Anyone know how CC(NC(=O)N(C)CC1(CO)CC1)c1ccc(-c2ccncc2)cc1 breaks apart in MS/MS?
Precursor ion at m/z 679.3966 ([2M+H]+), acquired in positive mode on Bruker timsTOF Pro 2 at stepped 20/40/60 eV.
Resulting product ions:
strong (>30%): 340.202 [C20H26N3O2+]
medium (5-30%): 116.110 225.102 [C14H13N2O+]
weak (<5%): 322.194 [C20H24N3O+]
CCS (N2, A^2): 269.1
